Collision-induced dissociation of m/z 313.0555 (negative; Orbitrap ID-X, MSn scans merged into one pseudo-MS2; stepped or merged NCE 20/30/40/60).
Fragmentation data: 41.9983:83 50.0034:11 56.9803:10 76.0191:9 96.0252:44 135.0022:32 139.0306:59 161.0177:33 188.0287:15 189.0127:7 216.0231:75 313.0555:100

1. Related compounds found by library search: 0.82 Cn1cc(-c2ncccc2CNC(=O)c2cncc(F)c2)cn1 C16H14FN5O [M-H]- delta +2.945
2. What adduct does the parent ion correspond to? [M-H]-
3. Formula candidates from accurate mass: C12H9F3N4O3 (+0.3 ppm), C8H8F2N10S (+1.8 ppm), C15H11FN4OS (-3.1 ppm), C16H17Cl2FO (-4.1 ppm), C9H11ClN8O3 (-4.7 ppm); 37 CHNOPSFCl formulas within 5 ppm
4. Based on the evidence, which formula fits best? C15H11FN4OS
5. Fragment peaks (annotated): 216.0231 C10H6N3OS-, 188.0287 C9H6N3S-, 161.0177 C8H5N2S-, 96.0252 C5H3FN-, 41.9983 CNO-
6. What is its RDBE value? 12
7. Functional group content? amide; pyridine; thiophene; aryl fluoride
8. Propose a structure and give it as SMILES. C(NC(=O)c1cncc(F)c1)c1nccnc1-c1ccsc1
